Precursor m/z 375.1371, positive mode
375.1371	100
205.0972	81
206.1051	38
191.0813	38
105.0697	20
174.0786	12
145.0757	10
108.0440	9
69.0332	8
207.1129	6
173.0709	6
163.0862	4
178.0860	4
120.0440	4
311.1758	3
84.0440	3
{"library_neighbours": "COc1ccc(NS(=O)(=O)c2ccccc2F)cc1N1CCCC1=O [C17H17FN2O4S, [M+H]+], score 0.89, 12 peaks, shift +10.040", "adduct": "[M+H]+", "neutral_mass": "374.1300", "candidate_formulas": "C17H24F2N2OS2 (0.0 ppm), C19H22N2O4S (-0.5 ppm), C12H16F6N6O (+2.3 ppm), C9H24Cl2N10S (+4.0 ppm); 62 CHNOPSFCl formulas within 5 ppm", "formula": "C19H22N2O4S", "fragments": "206.1051 C11H14N2O2+; 205.0972 C11H13N2O2+; 191.0813 C10H11N2O2+", "groups": "lactam; methoxy; aniline nitrogen; sulfonamide; benzene ring", "smiles": "COc1ccc(NS(=O)(=O)CCc2ccccc2)cc1N1CCCC1=O", "instrument": "Orbitrap ID-X", "collision_energy": "merged NCE 20/30/60"}
